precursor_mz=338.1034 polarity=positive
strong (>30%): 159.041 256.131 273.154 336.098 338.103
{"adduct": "[M+H]+", "neutral_mass": "337.0959", "formula": "C14H18F3NO3S", "rdbe": "5", "smiles": "FC(F)(F)c1cccc(CS(=O)(=O)NC2CCCCC2O)c1", "name": "N-[(1S,2S)-2-hydroxycyclohexyl]-1-[3-(trifluoromethyl)phenyl]methanesulfonamide", "instrument": "Bruker timsTOF Pro 2", "collision_energy": "20 eV", "ccs": "179.8"}
